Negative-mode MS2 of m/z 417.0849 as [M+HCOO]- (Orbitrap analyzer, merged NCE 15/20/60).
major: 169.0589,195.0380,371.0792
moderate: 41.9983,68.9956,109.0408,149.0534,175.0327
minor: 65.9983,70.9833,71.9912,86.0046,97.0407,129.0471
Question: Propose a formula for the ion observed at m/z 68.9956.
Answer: CF3-
Question: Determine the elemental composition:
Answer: C15H15F3N4O2S
Question: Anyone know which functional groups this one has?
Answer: amide, urea, benzene ring, trifluoromethyl
Question: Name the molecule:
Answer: 2-{[(3-phenyl-1,2-thiazol-4-yl)carbamoyl]amino}-N-(2,2,2-trifluoroethyl)propanamide
Question: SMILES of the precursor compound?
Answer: CC(NC(=O)Nc1csnc1-c1ccccc1)C(=O)NCC(F)(F)F
